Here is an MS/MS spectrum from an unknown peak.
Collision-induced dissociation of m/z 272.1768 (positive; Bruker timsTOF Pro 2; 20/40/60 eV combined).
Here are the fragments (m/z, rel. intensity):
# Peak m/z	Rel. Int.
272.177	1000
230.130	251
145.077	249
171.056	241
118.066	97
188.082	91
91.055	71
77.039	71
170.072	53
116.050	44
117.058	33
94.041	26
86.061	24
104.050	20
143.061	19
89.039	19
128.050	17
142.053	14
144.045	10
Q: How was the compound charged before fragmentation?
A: [M+H]+
Q: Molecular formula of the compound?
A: C16H21N3O
Q: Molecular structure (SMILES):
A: CC(C)N(C(=O)c1ccnn1-c1ccccc1)C(C)C
